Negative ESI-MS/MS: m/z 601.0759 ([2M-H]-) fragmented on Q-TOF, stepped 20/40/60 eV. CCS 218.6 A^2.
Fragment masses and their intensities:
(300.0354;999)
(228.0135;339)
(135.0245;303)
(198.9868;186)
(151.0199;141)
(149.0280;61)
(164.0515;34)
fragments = 228.0135 C9H7FNO3S-; 198.9868 C8H4FO3S-
formula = C12H12FNO5S
groups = carboxylic acid; sulfonamide; benzene ring; furan; aryl fluoride
smiles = CC(C(=O)O)N(C)S(=O)(=O)c1cc2cc(F)ccc2o1
